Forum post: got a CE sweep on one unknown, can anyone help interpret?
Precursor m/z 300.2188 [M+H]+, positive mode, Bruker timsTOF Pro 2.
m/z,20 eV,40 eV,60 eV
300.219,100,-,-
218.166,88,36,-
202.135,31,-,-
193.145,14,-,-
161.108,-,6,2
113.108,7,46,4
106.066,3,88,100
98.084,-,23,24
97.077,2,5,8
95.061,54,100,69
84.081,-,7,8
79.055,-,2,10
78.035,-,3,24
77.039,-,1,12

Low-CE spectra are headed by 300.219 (C17H26N5+); high-CE spectra are headed by 106.066 (C7H8N+).
fragments: 218.166 C13H20N3+, 202.135 C12H16N3+, 193.145 C10H17N4+, 113.108 C6H13N2+, 106.066 C7H8N+, 98.084 C5H10N2+, 95.061 C5H7N2+, 78.035 C5H4N+
formula: C17H25N5
smiles: CC1CN(C(C)c2cccnc2)CCN1Cc1nccn1C
